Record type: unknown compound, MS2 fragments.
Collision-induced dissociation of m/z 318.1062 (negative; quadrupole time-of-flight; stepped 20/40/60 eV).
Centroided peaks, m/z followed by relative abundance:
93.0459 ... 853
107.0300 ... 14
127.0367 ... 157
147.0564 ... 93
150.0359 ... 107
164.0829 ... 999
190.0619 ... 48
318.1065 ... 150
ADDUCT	[M-H]-
FORMULA	C16H15F2N3O2
SMILES	O=C(Cc1cccc(F)c1F)NCCC(=O)Nc1ccncc1
NAME	3-[2-(2,3-difluorophenyl)acetamido]-N-(pyridin-4-yl)propanamide
